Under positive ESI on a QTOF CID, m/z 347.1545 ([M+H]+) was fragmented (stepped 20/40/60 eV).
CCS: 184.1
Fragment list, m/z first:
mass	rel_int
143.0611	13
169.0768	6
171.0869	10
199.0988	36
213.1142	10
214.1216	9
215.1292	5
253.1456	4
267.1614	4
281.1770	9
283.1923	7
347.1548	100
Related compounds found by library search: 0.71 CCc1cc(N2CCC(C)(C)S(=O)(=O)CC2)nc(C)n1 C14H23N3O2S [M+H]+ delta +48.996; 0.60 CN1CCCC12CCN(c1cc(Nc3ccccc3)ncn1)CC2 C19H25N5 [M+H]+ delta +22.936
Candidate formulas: C12H25F2N2O5P (+0.9 ppm), C17H22N4O2S (+2.5 ppm), C9H18F4N8O2 (-4.8 ppm), C13H28ClFN2O3S (-6.1 ppm), C12H22F4N4OS (+6.3 ppm); 69 CHNOPSFCl formulas within 10 ppm
What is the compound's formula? C17H22N4O2S
What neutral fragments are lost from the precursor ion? O2S (sulfur dioxide) to 283.1923
Present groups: sulfone; aniline nitrogen; benzene ring; pyrimidine
Identify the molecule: 7,7-dimethyl-4-[6-(phenylamino)pyrimidin-4-yl]-1lambda6,4-thiazepane-1,1-dione
What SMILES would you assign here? CC1(C)CCN(c2cc(Nc3ccccc3)ncn2)CCS1(=O)=O
